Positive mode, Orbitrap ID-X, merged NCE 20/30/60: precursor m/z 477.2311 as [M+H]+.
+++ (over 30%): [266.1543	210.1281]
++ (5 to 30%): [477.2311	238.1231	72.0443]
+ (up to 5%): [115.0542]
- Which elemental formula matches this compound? C29H33ClN2O2
- Which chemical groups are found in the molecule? amide; alcohol; tertiary amine; benzene ring; piperidine; aryl chloride
- Propose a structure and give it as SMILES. CN(C)C(=O)C(CCN1CCC(O)(c2ccc(Cl)cc2)CC1)(c1ccccc1)c1ccccc1
- Which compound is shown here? loperamide
